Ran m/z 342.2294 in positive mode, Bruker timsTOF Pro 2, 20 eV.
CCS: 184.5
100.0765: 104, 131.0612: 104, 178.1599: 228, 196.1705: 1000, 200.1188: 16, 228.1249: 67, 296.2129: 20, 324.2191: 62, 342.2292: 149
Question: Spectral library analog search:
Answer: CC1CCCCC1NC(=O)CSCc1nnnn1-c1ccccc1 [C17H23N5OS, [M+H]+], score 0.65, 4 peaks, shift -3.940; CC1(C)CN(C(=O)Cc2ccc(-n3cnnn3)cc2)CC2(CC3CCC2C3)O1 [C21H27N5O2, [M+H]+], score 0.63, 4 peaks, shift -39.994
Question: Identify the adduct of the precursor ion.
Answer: [M+H]+
Question: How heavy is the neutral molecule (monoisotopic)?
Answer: 341.2216
Question: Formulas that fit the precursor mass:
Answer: C19H27N5O (+1.7 ppm), C16H31N5OS (-8.2 ppm), C12H32N5O4P (+8.6 ppm); 18 CHNOPSFCl formulas within 10 ppm
Question: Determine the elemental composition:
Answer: C19H27N5O
Question: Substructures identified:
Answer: alcohol, tertiary amine, benzene ring, pyrrolidine
Question: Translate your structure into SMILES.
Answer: CC1(O)CCCCC1C1CCCN1Cc1nnnn1-c1ccccc1
